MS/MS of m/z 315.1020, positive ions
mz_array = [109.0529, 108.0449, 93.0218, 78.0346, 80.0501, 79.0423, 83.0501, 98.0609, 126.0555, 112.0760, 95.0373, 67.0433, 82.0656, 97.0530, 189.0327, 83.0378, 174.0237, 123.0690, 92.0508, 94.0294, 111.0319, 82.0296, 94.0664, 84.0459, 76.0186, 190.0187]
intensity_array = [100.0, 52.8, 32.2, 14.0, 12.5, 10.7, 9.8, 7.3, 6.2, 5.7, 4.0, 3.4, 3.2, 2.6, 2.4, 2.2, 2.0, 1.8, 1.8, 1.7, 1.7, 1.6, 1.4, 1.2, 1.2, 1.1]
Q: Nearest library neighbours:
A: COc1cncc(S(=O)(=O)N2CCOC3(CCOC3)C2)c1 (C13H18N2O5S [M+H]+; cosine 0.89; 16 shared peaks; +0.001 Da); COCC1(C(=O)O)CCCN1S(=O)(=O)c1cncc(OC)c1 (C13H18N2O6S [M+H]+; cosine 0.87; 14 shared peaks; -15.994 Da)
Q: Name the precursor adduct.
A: [M+H]+
Q: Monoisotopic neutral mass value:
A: 314.0936
Q: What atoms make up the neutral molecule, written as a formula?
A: C13H18N2O5S
Q: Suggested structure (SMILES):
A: COc1cncc(S(=O)(=O)N2CCOCC23CCOC3)c1
Q: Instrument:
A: Bruker timsTOF Pro 2
Q: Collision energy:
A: 60 eV
Q: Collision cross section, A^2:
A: 167.7
